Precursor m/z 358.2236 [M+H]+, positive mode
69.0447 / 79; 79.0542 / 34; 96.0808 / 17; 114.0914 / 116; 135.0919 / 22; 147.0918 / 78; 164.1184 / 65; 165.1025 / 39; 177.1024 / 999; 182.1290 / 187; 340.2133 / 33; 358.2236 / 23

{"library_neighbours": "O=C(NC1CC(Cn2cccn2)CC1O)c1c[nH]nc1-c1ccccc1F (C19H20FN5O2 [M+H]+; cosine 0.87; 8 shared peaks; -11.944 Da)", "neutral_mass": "357.2165", "formula": "C19H27N5O2", "smiles": "O=C(CCc1n[nH]c2c1CCCC2)NC1CC(Cn2cccn2)CC1O", "instrument": "Orbitrap ID-X", "collision_energy": "NCE 30%"}
